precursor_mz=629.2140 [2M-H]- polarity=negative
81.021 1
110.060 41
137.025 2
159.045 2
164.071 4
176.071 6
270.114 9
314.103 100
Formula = C17H17NO5
Precursor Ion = C34H33N2O10-
Fragments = 314.103 C17H16NO5-; 270.114 C16H16NO3-; 176.071 C10H10NO2-; 164.071 C9H10NO2-; 110.060 C6H8NO-
Smiles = c1ccc2c(c1)CC(C(=O)NCc1cc(C(=O)O)c(C)o1)CO2
Name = 5-{[(3,4-dihydro-2H-1-benzopyran-3-yl)formamido]methyl}-2-methylfuran-3-carboxylic acid
Instrument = Bruker timsTOF Pro 2
Collision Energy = 40 eV
Ccs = 252.0
